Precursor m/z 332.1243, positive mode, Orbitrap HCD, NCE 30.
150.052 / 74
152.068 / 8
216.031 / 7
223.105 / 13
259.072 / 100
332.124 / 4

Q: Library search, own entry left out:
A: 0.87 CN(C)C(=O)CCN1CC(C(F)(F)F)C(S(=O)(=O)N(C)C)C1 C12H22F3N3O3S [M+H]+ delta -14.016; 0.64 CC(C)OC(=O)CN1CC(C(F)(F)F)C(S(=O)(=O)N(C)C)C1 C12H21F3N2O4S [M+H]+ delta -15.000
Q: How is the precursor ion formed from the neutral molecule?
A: [M+H]+
Q: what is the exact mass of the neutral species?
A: 331.1177
Q: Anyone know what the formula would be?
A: C11H20F3N3O3S
Q: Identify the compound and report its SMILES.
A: CCNC(=O)CN1CC(C(F)(F)F)C(S(=O)(=O)N(C)C)C1
